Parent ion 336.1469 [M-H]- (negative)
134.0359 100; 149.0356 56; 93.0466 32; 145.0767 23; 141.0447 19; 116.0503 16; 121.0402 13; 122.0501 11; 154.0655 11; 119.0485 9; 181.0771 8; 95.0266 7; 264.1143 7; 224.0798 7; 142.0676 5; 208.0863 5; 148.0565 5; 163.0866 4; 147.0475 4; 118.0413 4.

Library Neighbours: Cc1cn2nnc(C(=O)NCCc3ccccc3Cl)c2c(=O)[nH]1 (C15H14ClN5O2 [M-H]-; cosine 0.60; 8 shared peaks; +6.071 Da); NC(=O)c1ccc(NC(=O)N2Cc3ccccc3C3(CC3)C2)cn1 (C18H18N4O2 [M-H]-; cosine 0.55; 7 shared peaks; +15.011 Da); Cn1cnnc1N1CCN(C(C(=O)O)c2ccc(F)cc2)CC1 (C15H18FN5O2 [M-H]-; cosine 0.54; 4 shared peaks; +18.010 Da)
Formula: C18H19N5O2
Fragments: 154.0655 C11H8N-; 142.0676 C10H8N-; 134.0359 C6H4N3O-; 116.0503 C8H6N-
Groups: amide; benzene ring
Smiles: Cc1cn2nnc(C(=O)NC3(c4ccccc4)CC3(C)C)c2c(=O)[nH]1
Instrument: Bruker timsTOF Pro 2
Collision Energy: 60 eV
Ccs: 184.2
